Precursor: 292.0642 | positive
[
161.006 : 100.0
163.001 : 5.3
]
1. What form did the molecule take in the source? [M+H]+
2. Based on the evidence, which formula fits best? C14H13NO4S
3. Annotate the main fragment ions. 161.006 C9H5OS+
4. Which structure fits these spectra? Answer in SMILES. O=C(O)C1COCCN1C(=O)c1ccc2sccc2c1
5. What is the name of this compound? 4-(1-benzothiophene-5-carbonyl)morpholine-3-carboxylic acid
6. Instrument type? Bruker timsTOF Pro 2
7. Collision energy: 20 eV
8. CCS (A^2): 163.9
